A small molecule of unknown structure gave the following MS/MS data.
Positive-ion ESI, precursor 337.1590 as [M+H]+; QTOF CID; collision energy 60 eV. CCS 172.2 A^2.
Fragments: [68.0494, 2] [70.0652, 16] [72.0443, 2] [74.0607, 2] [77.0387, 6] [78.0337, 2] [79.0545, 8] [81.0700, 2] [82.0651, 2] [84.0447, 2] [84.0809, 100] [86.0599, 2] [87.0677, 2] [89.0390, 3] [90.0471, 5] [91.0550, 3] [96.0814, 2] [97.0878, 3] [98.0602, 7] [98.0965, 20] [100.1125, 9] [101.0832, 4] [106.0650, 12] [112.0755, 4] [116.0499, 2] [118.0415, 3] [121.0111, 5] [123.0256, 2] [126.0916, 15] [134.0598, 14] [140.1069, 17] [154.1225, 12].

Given [M+H]+, one obtains M = 337.1590 - 1.0073 = 336.1517 Da.
Formula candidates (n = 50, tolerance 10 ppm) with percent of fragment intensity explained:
C12H19F3N6O2 -1.3 ppm, 98%
C17H24N2O3S +2.9 ppm, 100%
C11H25N6O2PS +5.9 ppm, 99%
C10H21FN8O2S +7.4 ppm, 99%
C12H22F2N6OS -7.9 ppm, 99%
C17H24N2O3S accounts for the largest share of fragment intensity and is selected (+2.9 ppm, RDBE 7).
How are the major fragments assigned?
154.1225 C9H16NO+, loss of C8H9NO2S
140.1069 C8H14NO+, loss of C9H11NO2S
134.0598 C8H8NO+, loss of C9H17NO2S
126.0916 C7H12NO+, loss of C10H13NO2S
98.0965 C6H12N+, loss of C11H13NO3S
84.0809 C5H10N+, loss of C12H15NO3S
70.0652 C4H8N+, loss of C13H17NO3S
Which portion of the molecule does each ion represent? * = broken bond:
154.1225 *C(C)C(=O)N1CCCCCC1
140.1069 *C(*)C(=O)N1CCCCCC1
134.0598 *Cc1cccc(C(N)=O)c1
126.0916 *C(=O)N1CCCCCC1
With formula C17H24N2O3S, the structure that explains the spectrum is CC(C(=O)N1CCCCCC1)S(=O)Cc1cccc(C(N)=O)c1.
